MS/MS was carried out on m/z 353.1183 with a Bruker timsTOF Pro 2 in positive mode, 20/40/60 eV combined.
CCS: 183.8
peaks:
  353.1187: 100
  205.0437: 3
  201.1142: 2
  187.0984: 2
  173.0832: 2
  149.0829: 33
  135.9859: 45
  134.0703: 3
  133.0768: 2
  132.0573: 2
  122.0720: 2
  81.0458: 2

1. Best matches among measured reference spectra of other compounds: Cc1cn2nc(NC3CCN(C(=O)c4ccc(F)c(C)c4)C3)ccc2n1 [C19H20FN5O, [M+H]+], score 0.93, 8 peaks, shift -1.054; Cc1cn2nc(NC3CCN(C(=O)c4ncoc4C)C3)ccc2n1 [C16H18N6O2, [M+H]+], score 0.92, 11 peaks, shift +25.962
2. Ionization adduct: [M+H]+
3. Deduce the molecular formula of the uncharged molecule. C17H16N6OS
4. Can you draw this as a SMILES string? c1csc(C(=O)N2CCC(Nc3ccc4nc(C)cn4n3)C2)c1C#N
5. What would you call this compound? 2-[3-({2-methylimidazo[1,2-b]pyridazin-6-yl}amino)pyrrolidine-1-carbonyl]thiophene-3-carbonitrile
